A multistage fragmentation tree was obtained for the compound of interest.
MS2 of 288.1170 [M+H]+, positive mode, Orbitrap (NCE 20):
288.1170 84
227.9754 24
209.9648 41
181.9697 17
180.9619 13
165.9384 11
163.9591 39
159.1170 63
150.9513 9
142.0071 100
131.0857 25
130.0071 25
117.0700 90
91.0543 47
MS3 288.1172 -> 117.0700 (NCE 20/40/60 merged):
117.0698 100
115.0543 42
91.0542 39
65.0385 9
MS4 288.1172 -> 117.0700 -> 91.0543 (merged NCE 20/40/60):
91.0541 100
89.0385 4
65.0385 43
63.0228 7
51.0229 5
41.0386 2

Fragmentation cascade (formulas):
C15H18N3OS+ -(C6H9N3OS)-> C9H9+ -(C2H2)-> C7H7+
Question: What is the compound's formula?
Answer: C15H17N3OS
Question: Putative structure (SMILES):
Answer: O=C(c1cnsn1)N1CCCC1CCc1ccccc1
